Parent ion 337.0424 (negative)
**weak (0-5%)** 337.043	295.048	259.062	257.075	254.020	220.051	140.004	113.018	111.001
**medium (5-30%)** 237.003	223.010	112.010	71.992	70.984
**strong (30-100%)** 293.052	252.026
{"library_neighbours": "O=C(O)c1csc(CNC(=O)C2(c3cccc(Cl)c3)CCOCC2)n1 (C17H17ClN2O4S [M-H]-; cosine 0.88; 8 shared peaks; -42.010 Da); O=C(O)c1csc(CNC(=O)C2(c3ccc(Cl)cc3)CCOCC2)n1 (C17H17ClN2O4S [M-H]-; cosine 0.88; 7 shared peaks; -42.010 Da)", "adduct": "[M-H]-", "formula": "C15H15ClN2O3S", "fragments": "293.052 C14H14ClN2OS-, 112.010 C4H4N2S-", "smiles": "CC(C)(C(=O)NCc1nc(C(=O)O)cs1)c1ccc(Cl)cc1", "name": "2-{[2-(4-chlorophenyl)-2-methylpropanamido]methyl}-1,3-thiazole-4-carboxylic acid", "instrument": "Bruker timsTOF Pro 2", "collision_energy": "20/40/60 eV combined", "ccs": "179.5"}
